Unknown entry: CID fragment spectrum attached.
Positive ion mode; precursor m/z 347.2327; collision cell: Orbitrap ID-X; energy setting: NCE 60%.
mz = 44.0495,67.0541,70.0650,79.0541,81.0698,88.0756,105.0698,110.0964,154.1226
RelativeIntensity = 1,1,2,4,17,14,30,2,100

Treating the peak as [M+H]+ leaves a neutral of 347.2327 - 1.0073 = 346.2254 Da.
Note: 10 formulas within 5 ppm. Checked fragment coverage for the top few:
C20H30N2O3 -0.6 ppm, 100%
C14H31N6O2P +2.3 ppm, 100%
C13H30N8OS -2.6 ppm, 100%
Rather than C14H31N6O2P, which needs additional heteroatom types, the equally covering C20H30N2O3 is selected (-0.6 ppm, RDBE 7).
So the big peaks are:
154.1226 C9H16NO+, loss of C11H15NO2
105.0698 C8H9+, loss of C12H22N2O3
88.0756 C4H10NO+, loss of C16H21NO2
81.0698 C6H9+, loss of C14H22N2O3
79.0541 C6H7+, loss of C14H24N2O3
Hence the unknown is COCc1cccc(CNC(=O)CC2(N3CCOCC3)CCCC2)c1, corresponding to C20H30N2O3.
